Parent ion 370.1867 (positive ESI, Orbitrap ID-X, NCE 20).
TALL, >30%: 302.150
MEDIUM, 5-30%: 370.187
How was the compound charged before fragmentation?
[M+H]+
Possible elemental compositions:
C14H24ClN9O (+0.5 ppm), C11H24F5N5O3 (-1.4 ppm), C19H23N5O3 (-1.8 ppm), C18H31Cl2F2N (-2.0 ppm), C14H26F3N5OS (-4.3 ppm); 28 CHNOPSFCl formulas within 5 ppm
Formula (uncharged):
C19H23N5O3
Predicted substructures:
methoxy, tertiary amine, benzene ring, piperidine, imidazole, pyrimidine
Report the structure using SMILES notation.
COc1cc2nc(CN3CCCC(n4ccnc4)C3)[nH]c(=O)c2cc1OC
